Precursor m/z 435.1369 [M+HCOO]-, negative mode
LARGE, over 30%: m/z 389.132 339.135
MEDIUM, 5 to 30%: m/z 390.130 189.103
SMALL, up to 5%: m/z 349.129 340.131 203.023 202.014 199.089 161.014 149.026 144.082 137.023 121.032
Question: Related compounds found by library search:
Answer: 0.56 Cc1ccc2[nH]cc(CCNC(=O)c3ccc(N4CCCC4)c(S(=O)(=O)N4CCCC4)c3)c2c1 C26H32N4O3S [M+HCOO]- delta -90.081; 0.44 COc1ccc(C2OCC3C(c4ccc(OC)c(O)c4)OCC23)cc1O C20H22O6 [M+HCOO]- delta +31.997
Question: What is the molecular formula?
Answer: C20H20F2N2O4
Question: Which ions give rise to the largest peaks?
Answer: 389.132 C20H19F2N2O4-; 339.135 C19H19N2O4-; 189.103 C11H13N2O-
Question: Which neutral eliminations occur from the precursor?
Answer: CH2O2 (formic acid from the adduct) to 389.132
Question: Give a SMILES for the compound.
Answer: CN(C(=O)NCc1cc2c(cc1OC(F)F)OCO2)C1CCc2ccccc21
Question: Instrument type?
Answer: Bruker timsTOF Pro 2
Question: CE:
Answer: 20/40/60 eV combined
Question: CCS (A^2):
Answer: 200.6
